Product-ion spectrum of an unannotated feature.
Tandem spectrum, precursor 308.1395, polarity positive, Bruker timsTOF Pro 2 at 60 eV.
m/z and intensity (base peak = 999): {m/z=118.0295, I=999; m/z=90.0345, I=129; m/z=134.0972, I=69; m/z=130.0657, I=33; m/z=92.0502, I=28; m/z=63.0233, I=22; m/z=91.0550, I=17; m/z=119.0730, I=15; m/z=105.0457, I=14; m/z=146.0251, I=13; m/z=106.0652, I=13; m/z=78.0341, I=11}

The [M+H]+ assignment implies a neutral mass of 308.1395 - 1.0073 = 307.1322 Da.
Candidate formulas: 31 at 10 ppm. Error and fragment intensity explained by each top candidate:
C18H17N3O2 +0.5 ppm, 100%
C11H17N9S -1.8 ppm, 100%
C15H18FN3O3 -3.2 ppm, 100%
C13H18ClN7 +3.3 ppm, 100%
C16H22NO3P -4.9 ppm, 100%
C18H17N3O2 and C11H17N9S explain the fragments about equally well. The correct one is C18H17N3O2 (+0.5 ppm, RDBE 12).
Which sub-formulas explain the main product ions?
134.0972 C9H12N+, loss of C9H6N2O2
130.0657 C9H8N+, loss of C9H10N2O2
118.0295 C7H4NO+, loss of C11H14N2O
90.0345 C6H4N+, loss of C12H14N2O2
Structural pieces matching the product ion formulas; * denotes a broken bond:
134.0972 *C(c1cccnc1)C(*)(C)C
130.0657 *C(c1cccnc1)C(*)(C)C
118.0295 *c1nccc2occc12
90.0345 *C(*)c1cccnc1
It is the C18H17N3O2 compound drawn as c12ccoc1ccnc2C(=O)N1CC(C)(C)C1c1cccnc1.
